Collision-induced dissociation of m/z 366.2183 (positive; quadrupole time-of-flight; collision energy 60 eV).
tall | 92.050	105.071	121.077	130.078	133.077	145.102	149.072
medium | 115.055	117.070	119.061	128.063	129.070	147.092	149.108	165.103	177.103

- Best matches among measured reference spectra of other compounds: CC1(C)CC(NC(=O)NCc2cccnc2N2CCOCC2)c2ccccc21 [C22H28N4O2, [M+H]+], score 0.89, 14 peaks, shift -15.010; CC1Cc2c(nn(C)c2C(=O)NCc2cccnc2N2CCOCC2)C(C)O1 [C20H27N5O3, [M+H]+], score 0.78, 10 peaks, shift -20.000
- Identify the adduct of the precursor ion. [M+H]+
- What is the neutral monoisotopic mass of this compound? 365.2103
- Formula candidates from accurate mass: C17H30F3N3S (-0.6 ppm), C22H27N3O2 (+1.9 ppm), C12H25F2N9O2 (+3.0 ppm), C16H29F2N3O4 (-4.4 ppm), C17H33FNO4P (-5.7 ppm); 35 CHNOPSFCl formulas within 10 ppm
- Best-fit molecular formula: C22H27N3O2
- Connectivity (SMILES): Cc1cc(C)cc(C2(C(=O)NCc3cccnc3N3CCOCC3)CC2)c1
- What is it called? 1-(3,5-dimethylphenyl)-N-{[2-(morpholin-4-yl)pyridin-3-yl]methyl}cyclopropane-1-carboxamide
